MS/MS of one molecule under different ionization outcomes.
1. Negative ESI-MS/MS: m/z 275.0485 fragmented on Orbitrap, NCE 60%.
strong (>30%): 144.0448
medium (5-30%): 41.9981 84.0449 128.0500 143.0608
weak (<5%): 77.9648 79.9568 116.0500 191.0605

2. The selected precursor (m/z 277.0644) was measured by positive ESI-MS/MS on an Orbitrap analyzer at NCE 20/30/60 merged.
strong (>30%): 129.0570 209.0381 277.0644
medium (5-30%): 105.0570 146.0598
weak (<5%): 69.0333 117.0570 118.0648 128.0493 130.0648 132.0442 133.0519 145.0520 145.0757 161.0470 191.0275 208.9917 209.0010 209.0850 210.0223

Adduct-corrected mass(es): 276.0558 from 275.0485 as [M-H]-; 276.0571 from 277.0644 as [M+H]+.
Question: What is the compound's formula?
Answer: C13H12N2O3S
Question: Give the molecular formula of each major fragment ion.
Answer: from the [M-H]- precursor, 128.0500 C9H6N-, 84.0449 C4H6NO-, 41.9981 CNO-
Question: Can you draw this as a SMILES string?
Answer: C1CC1C(=O)NS(=O)(=O)c1cccc2ncccc12
